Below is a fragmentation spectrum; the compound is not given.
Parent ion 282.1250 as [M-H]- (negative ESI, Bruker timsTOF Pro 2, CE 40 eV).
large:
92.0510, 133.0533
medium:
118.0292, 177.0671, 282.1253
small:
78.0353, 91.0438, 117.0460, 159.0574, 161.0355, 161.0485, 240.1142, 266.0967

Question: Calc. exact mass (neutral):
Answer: 283.1321
Question: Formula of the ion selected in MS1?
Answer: C16H16N3O2-
Question: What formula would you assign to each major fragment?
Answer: 133.0533 C8H7NO-, 118.0292 C7H4NO-, 92.0510 C6H6N-
Question: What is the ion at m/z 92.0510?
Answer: C6H6N-
Question: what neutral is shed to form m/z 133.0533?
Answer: C8H9N2O
Question: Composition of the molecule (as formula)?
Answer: C16H17N3O2
Question: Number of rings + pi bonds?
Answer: 10
Question: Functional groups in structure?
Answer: amide, benzene ring, pyridine
Question: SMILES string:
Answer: CC(=O)Nc1ccc(C(=O)NC(C)c2ccncc2)cc1
